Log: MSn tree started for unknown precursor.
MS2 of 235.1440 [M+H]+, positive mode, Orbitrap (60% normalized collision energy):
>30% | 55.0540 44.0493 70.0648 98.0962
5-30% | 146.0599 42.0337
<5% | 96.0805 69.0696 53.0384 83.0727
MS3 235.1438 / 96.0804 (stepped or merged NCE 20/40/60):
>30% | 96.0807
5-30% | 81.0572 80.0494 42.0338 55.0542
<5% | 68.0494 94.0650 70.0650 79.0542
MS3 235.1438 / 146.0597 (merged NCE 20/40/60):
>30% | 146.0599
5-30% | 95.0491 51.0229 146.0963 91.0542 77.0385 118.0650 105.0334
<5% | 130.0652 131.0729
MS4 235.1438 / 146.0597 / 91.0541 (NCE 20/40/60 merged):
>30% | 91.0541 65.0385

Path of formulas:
C13H19N2O2+, minus C7H9NO2 gives C6H10N+
C13H19N2O2+, minus C4H11NO gives C9H8NO+, minus C2HNO gives C7H7+
FORMULA: C13H18N2O2
SMILES: CN1CCC(Nc2ccccc2C(=O)O)CC1
